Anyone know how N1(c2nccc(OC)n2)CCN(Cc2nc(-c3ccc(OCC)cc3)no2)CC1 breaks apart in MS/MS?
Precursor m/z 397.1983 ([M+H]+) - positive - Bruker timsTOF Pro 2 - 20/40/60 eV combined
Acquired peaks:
# > 30 %
152.0825 178.0982 207.1249
# 5–30 %
82.0652 109.0402 126.0667 397.1997
# ≤ 5 %
83.0624 95.0609 138.0669 150.0669 164.0818 176.0824
CCS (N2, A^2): 192.1
